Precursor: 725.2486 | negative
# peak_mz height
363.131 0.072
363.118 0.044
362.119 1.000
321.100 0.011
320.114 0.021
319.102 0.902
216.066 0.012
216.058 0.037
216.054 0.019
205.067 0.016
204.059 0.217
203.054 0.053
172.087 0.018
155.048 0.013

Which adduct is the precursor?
[2M-H]-
What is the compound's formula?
C18H17N7S
Structure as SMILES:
CCc1ccc(-c2nc(SCc3nnnn3-c3ccccc3)n[nH]2)cc1
Instrument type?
Bruker timsTOF Pro 2
Which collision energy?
stepped 20/40/60 eV
Collision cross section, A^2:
266.4
